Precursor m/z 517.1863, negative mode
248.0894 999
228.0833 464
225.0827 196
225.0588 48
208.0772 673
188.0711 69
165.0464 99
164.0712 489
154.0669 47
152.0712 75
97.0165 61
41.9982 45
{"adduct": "[M-H]-", "formula": "C26H26F4N4O3", "diagnostic_ions": "41.9982 = cyanate", "smiles": "NC(=O)C(CC1CC1)C(CCC(F)(F)F)C(=O)NC1N=C(c2ccccc2)c2cccc(F)c2NC1=O", "instrument": "Orbitrap ID-X", "collision_energy": "NCE 60%"}
